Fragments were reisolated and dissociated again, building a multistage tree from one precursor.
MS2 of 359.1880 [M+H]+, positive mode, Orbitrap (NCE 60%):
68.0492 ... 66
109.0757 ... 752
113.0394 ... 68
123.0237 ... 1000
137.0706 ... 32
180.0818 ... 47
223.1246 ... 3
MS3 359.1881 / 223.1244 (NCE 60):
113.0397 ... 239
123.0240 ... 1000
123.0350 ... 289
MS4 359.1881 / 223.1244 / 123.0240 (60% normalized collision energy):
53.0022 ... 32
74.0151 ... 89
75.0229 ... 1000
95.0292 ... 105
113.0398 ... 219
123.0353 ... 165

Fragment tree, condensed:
C19H24FN4O2+, minus C7H8N2O gives C12H16FN2O+, minus C5H12N2 gives C7H4FO+
{"formula": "C19H23FN4O2", "name": "2-(3,5-dimethyl-1H-pyrazol-4-yl)-1-[4-(4-fluorobenzoyl)-1,4-diazepan-1-yl]ethan-1-one", "smiles": "Cc1n[nH]c(C)c1CC(=O)N1CCCN(C(=O)c2ccc(F)cc2)CC1"}
